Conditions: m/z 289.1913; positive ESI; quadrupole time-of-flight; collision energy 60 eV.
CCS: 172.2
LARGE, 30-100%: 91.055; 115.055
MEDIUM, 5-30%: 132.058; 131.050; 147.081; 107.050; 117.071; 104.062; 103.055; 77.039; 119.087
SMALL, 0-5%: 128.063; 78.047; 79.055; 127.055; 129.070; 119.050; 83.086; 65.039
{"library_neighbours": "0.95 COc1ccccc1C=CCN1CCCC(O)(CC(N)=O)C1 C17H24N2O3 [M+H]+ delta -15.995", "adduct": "[M+H]+", "formula": "C17H24N2O2", "precursor_ion": "C17H25N2O2+", "diagnostic_ions": "91.055 = benzyl/tropylium, 77.039 = phenyl", "smiles": "COc1cccc2c1CCC2NC(=O)NC1CCCCC1"}
